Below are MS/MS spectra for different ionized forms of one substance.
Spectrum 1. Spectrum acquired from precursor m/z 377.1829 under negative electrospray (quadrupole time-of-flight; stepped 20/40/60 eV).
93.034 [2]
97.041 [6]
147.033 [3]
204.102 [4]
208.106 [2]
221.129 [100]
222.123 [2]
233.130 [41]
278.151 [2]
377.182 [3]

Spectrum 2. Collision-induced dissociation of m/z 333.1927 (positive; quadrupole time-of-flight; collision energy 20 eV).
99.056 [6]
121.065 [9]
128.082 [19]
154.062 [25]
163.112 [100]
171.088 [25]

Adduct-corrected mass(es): 332.1847 from 377.1829 as [M+HCOO]-, 332.1854 from 333.1927 as [M+H]+.
- Elemental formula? C17H24N4O3
- Top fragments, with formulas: from the [M+HCOO]- precursor, 233.130 C13H17N2O2-, 221.129 C12H17N2O2-, 204.102 C12H14NO2-, 97.041 C4H5N2O-
- Connectivity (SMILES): Cc1noc(CCNC(=O)NC(C)c2cccc(OC(C)C)c2)n1
- Compound: 3-[2-(3-methyl-1,2,4-oxadiazol-5-yl)ethyl]-1-{1-[3-(propan-2-yloxy)phenyl]ethyl}urea
